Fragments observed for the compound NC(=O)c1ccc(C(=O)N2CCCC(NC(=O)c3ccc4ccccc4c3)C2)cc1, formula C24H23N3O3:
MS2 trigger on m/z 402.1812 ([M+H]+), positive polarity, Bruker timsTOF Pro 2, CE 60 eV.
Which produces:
103.0180 ... 7% "C7H3O+" | 120.0449 ... 3% "C7H6NO+" | 127.0549 ... 100% "C10H7+" | 148.0399 ... 8% "C8H6NO2+" | 155.0499 ... 36% "C11H7O+"
